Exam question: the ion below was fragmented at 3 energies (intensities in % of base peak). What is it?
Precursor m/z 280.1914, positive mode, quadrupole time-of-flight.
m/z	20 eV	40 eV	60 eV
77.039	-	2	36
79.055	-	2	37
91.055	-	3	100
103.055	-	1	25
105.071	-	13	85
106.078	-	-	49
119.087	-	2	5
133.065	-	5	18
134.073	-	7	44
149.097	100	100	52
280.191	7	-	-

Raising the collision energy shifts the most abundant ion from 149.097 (C10H13O+) to 91.055 (C7H7+).
ADDUCT: [M+H]+
FRAGMENTS: 149.097 C10H13O+, 134.073 C9H10O+, 133.065 C9H9O+, 106.078 C8H10+, 105.071 C8H9+, 103.055 C8H7+, 91.055 C7H7+, 79.055 C6H7+
FORMULA: C16H25NO3
NAME: [(2S,4S)-4-methoxy-1-[(4-methoxy-3,5-dimethylphenyl)methyl]pyrrolidin-2-yl]methanol
SMILES: COc1c(C)cc(CN2CC(OC)CC2CO)cc1C
